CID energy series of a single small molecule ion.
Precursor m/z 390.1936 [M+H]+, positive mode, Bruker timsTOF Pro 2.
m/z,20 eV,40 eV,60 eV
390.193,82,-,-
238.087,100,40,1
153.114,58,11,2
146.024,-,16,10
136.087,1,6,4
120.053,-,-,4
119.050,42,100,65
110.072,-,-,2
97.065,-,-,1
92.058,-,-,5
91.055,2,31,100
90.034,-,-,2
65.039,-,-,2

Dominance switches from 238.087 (C15H12NO2+) to 91.055 (C7H7+) across the collision energy range.
- Key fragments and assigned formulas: 238.087 C15H12NO2+; 153.114 C7H13N4+; 146.024 C8H4NO2+; 119.050 C8H7O+; 91.055 C7H7+
- Elemental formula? C22H23N5O2
- Canonical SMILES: Cc1cccc(C(=O)Nc2ccccc2C(=O)NC2CCc3nc(C)nn3C2)c1
